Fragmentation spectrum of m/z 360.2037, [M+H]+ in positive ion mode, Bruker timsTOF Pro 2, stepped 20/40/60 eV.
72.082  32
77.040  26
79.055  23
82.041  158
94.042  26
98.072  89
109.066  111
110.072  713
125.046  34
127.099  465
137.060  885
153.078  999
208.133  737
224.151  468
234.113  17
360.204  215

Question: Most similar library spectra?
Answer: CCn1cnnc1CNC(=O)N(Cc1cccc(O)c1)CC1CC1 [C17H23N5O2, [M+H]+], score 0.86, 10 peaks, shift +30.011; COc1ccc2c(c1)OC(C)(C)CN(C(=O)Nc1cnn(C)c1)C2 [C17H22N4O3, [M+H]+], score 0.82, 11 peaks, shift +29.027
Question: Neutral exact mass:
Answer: 359.1957
Question: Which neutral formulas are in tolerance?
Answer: C17H33Cl2F2N (+1.7 ppm), C18H25N5O3 (+1.9 ppm), C12H26N9O2P (+4.8 ppm); 39 CHNOPSFCl formulas within 10 ppm
Question: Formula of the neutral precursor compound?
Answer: C18H25N5O3
Question: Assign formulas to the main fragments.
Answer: 224.151 C10H18N5O+, 208.133 C12H18NO2+, 153.078 C6H9N4O+, 137.060 C8H9O2+, 110.072 C5H8N3+
Question: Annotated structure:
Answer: CCn1ncnc1CNC(=O)N1Cc2ccc(OC)cc2OC(C)(C)C1
